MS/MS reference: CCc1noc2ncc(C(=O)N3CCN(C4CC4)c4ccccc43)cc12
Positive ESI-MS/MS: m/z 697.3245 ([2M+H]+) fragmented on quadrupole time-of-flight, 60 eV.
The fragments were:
Strong [above 30% of base peak]: 173.1081 175.0506 349.1655
Medium [5-30%]: 147.0179 147.0568 174.1161 262.0611 266.1273 319.1202
